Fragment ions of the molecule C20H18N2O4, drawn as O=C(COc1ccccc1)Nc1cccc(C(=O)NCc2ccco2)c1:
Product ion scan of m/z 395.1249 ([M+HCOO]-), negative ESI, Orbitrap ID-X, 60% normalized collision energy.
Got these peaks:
mz,intensity
93.0340,100
291.1131,23
216.0657,12
41.9980,9
211.0868,6
44.9977,6
168.0811,5
132.0448,2
67.0183,2
